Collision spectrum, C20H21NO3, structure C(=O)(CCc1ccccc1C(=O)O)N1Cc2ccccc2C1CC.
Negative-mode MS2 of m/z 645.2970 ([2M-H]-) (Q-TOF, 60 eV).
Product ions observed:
91.056,44 C7H7-
103.056,47 C8H7-
131.050,400 C9H7O-
133.065,134 C9H9O-
144.048,26 C9H6NO-
144.082,188 C10H10N-
146.099,57 C10H12N-
148.077,848 C9H10NO-
161.098,141
174.091,101
260.143,142
278.155,773 C19H20NO-
304.135,99 C20H18NO2-
322.144,1000 C20H20NO3-
